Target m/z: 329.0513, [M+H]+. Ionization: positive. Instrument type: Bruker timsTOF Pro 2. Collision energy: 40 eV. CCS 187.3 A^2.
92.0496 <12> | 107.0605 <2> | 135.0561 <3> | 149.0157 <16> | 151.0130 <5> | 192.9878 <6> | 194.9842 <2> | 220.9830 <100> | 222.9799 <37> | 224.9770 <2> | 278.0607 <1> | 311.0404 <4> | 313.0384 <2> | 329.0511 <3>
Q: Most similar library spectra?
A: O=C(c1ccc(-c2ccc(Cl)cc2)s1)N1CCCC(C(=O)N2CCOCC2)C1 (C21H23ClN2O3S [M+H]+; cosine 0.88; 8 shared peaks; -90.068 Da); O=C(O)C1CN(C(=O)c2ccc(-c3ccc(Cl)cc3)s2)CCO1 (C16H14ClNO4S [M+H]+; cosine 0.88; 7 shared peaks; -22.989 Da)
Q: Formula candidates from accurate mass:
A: C17H13ClN2OS (+1.0 ppm), C15H12N4OS2 (-3.7 ppm), C9H17ClF3O5P (-4.3 ppm), C18H14ClO2P (+6.2 ppm), C7H16F3N2O5PS (-9.0 ppm); 104 CHNOPSFCl formulas within 10 ppm
Q: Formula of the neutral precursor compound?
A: C17H13ClN2OS
Q: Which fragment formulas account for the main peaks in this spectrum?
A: 311.0404 C17H12ClN2S+, 220.9830 C11H6ClOS+, 192.9878 C10H6ClS+, 135.0561 C7H7N2O+, 92.0496 C6H6N+
Q: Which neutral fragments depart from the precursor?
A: H2O (water) to 311.0404
Q: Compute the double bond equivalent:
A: 12
Q: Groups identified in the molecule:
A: amide, benzene ring, pyridine, thiophene, aryl chloride
Q: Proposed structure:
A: O=C(NCc1cccnc1)c1ccc(-c2ccc(Cl)cc2)s1
